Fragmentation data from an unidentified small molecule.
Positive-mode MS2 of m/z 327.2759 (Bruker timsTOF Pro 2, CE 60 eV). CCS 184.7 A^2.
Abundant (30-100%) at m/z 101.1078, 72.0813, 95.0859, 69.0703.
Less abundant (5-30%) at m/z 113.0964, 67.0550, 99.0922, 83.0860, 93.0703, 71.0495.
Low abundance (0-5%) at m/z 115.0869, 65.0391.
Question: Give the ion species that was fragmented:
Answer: [M+H]+
Question: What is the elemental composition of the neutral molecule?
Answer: C17H34N4O2
Question: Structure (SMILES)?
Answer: CC(NC(=O)NCC(C)(C)N1CCN(C)CC1)C1CCOCC1
Question: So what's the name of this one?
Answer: 3-[2-methyl-2-(4-methylpiperazin-1-yl)propyl]-1-[1-(oxan-4-yl)ethyl]urea
